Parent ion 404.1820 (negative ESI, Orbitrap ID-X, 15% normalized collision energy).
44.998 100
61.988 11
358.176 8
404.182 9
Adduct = [M+HCOO]-
Neutral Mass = 359.1845
Candidate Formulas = C14H25F4N3O3 (+1.6 ppm), C20H26FN3S (+1.8 ppm), C19H25N3O4 (-2.0 ppm), C11H27ClFN7O3 (-2.8 ppm), C12H25N9O2S (-3.9 ppm); 24 CHNOPSFCl formulas within 5 ppm
Formula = C19H25N3O4
Precursor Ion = C20H26N3O6-
Fragments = 358.176 C19H24N3O4-
Rdbe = 9
Smiles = CC(=O)NC1CCC(NC(=O)CN2C(=O)C3C4C=CC(C4)C3C2=O)CC1
